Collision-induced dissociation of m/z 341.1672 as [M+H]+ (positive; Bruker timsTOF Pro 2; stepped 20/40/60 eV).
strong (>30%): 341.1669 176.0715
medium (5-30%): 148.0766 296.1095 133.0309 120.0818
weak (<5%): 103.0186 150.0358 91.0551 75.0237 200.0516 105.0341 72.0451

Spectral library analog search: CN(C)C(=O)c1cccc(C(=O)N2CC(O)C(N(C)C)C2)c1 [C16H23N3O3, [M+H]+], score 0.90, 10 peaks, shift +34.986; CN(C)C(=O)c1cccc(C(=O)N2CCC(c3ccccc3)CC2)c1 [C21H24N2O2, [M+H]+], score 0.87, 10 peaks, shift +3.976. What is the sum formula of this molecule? C20H21FN2O2. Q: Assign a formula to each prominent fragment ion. 296.1095 C18H15FNO2+; 176.0715 C10H10NO2+; 150.0358 C8H5FNO+. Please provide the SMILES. CC1Cc2cccc(F)c2N(C(=O)c2cccc(C(=O)N(C)C)c2)C1.
